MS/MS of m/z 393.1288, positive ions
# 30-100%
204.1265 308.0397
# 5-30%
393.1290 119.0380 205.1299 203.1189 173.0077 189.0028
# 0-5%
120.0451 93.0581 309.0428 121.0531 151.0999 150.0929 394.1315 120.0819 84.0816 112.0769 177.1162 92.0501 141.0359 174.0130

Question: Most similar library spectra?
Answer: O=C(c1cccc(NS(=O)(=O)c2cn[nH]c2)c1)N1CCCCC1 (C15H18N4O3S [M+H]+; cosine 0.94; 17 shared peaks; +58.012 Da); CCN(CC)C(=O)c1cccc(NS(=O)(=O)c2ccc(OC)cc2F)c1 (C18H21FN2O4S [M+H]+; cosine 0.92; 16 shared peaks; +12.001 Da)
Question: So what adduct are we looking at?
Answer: [M+H]+
Question: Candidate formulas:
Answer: C19H21FN2O4S (+2.3 ppm), C15H21FN2O9 (-4.0 ppm), C24H21FO2S (-7.9 ppm), C18H21ClN4O4 (-9.2 ppm); 160 CHNOPSFCl formulas within 10 ppm
Question: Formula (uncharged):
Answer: C19H21FN2O4S
Question: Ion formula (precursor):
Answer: C19H22FN2O4S+
Question: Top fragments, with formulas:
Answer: 308.0397 C14H11FNO4S+; 189.0028 C7H6FO3S+; 173.0077 C7H6FO2S+
Question: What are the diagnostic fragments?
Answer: 84.0816 = tetrahydropyridinium (piperidine type)
Question: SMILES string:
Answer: c1(F)cc(OC)ccc1S(=O)(=O)Nc1cccc(C(=O)N2CCCCC2)c1
Question: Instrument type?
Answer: Bruker timsTOF Pro 2
Question: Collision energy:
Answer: 40 eV
Question: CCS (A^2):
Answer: 191.3
